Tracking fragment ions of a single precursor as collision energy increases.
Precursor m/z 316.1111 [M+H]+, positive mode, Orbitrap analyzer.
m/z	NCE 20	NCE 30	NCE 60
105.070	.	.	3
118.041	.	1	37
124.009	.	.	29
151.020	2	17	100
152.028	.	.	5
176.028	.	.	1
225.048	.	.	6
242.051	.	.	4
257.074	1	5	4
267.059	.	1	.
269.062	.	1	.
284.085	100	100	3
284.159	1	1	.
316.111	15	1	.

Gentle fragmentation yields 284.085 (C15H14N3OS+) as the main ion, while stronger fragmentation makes 151.020 (C6H5N3S+) the main ion.
1. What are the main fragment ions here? 284.085 C15H14N3OS+; 151.020 C6H5N3S+; 118.041 C8H6O+
2. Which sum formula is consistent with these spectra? C16H17N3O2S
3. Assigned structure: COc1ccccc1C(CNc1ncnc2ccsc12)OC
4. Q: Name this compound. N-[2-Methoxy-2-(2-methoxyphenyl)ethyl]thieno[3,2-d]pyrimidin-4-amine
